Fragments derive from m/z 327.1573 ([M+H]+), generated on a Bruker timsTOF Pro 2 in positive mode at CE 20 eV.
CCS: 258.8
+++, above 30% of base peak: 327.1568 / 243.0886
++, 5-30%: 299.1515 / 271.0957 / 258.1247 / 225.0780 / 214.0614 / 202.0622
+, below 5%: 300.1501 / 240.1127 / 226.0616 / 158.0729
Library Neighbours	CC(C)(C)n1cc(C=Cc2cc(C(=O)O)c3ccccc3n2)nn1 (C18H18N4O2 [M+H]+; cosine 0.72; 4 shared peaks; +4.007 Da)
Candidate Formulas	C16H18N6O2 (+2.8 ppm), C12H24ClFN4O3 (-6.4 ppm), C13H22N6O2S (-7.6 ppm), C13H19F5N4 (-9.1 ppm); 47 CHNOPSFCl formulas within 10 ppm
Formula	C16H18N6O2
Groups	carboxylic acid, pyridine, pyrazole
Smiles	CCC(C)n1ncc2c(C(=O)O)cc(C=Cc3cn(C)nn3)nc21
